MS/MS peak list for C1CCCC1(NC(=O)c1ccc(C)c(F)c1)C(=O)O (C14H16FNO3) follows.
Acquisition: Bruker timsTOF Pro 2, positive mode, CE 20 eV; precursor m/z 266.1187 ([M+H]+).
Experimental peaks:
**M [5-30%]** 109.0446 [C7H6F+]
**S [>30%]** 137.0407 [C8H6FO+], 220.1142 [C13H15FNO+]
Ion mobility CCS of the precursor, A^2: 228.2
